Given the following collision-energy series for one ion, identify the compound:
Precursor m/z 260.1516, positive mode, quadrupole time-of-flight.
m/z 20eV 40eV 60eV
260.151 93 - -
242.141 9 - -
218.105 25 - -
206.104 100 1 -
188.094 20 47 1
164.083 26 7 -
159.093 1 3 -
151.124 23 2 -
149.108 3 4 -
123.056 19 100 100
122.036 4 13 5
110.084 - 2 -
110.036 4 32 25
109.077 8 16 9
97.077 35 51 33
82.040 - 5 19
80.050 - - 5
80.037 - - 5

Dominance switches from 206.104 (C9H12N5O+) to 123.056 (C6H7N2O+) across the collision energy range.
How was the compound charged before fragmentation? [M+H]+. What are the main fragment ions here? 218.105 C10H12N5O+; 206.104 C9H12N5O+; 188.094 C9H10N5+; 164.083 C8H10N3O+; 123.056 C6H7N2O+; 122.036 C5H4N3O+; 110.036 C4H4N3O+; 109.077 C6H9N2+. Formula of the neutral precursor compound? C13H17N5O. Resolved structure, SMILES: Cc1cc(C(=O)Nc2ccnn2CC2CC2)n(C)n1.
